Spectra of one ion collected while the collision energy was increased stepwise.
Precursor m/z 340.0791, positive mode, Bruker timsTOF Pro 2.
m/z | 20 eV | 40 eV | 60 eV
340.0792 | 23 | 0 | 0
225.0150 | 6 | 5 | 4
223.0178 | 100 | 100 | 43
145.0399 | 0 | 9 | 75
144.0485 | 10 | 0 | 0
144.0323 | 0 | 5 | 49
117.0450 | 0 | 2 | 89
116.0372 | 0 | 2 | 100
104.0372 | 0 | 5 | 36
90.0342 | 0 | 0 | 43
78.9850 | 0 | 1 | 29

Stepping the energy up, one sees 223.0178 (C9H7N2O3S+) lose its lead to 116.0372 (C7H4N2+).
Which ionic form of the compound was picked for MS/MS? [M+H]+. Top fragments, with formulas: 223.0178 C9H7N2O3S+, 145.0399 C8H5N2O+, 144.0485 C6H10NOS+, 144.0323 C8H4N2O+, 117.0450 C7H5N2+, 116.0372 C7H4N2+, 78.9850 CH3O2S+. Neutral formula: C14H17N3O3S2. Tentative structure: CS(=O)(=O)c1nc(C(=O)N2CCCSCC2)c2ccccn12.
